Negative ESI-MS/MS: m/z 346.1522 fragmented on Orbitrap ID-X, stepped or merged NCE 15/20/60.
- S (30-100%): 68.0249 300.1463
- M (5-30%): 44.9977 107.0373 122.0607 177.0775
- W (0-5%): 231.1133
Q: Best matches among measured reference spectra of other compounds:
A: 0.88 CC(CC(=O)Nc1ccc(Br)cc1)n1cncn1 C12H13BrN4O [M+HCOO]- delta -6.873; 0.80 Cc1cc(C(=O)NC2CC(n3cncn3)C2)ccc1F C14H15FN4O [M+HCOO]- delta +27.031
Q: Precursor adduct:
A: [M+HCOO]-
Q: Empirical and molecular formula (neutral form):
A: C15H19N5O2
Q: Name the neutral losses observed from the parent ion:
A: CH2O2 (formic acid from the adduct) to 300.1463
Q: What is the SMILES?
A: c1(NC(=O)N2CCCC2Cn2cncn2)cccc(OC)c1
